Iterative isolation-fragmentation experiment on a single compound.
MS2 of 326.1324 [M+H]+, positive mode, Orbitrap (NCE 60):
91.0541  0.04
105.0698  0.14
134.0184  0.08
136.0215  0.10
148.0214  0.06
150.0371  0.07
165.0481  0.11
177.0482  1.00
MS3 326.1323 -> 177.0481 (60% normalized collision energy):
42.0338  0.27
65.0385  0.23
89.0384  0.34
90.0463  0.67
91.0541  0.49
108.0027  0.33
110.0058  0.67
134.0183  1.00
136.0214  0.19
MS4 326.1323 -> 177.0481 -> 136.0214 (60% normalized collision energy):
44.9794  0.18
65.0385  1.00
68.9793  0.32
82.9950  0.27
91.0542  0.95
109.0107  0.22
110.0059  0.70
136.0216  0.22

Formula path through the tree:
C18H20N3OS+ -(C9H11NO)-> C9H9N2S+ -(C2H3N)-> C7H6NS+
{"formula": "C18H19N3OS", "smiles": "C(NC(=O)CCc1ccccc1)c1cc(-c2cccs2)nn1C"}
